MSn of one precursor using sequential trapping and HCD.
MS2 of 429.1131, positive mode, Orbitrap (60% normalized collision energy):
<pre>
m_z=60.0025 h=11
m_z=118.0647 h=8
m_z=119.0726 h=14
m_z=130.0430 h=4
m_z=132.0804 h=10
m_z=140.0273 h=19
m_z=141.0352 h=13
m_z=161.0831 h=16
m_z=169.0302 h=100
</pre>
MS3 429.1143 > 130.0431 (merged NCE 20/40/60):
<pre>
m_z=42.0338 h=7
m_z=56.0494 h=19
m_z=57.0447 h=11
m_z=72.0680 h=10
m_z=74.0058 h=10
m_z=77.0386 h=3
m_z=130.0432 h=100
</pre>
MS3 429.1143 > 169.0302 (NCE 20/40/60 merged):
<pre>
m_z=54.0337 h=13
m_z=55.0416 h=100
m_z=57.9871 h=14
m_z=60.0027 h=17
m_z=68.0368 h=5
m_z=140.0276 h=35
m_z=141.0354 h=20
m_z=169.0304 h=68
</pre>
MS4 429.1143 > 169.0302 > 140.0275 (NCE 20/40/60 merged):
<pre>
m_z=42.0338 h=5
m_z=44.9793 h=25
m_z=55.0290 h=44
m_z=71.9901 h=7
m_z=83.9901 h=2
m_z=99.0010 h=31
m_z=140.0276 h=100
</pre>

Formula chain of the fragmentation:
C21H22ClN4O2S+ -(C17H14ClNO2)-> C4H8N3S+
What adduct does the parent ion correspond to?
[M+H]+
Write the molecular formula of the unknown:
C21H21ClN4O2S
Connectivity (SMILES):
N1(C(=O)CSc2nnc(COc3ccc(Cl)c(C)c3)n2C)CCc2ccccc21
